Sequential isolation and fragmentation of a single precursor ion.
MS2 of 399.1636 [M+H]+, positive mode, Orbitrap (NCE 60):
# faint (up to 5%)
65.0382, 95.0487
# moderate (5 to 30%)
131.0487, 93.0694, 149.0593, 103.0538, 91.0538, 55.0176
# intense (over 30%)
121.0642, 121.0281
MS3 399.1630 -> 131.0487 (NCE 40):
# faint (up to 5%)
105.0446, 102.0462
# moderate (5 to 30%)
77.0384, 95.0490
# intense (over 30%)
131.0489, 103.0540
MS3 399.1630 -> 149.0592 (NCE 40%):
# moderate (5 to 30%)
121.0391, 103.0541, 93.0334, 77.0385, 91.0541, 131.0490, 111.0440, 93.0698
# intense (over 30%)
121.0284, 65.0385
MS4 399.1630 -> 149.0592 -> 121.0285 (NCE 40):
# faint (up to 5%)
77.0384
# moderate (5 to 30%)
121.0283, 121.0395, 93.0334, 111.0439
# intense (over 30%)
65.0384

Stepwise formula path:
C18H22F3N4O3+ -(C9H15F3N4O2)-> C9H7O+
C18H22F3N4O3+ -(C9H13F3N4O)-> C9H9O2+ -(C2H4)-> C7H5O2+
{"formula": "C18H21F3N4O3", "smiles": "CCOc1ccccc1C(=O)N1CCC(n2nc(C(F)(F)F)n(C)c2=O)CC1"}
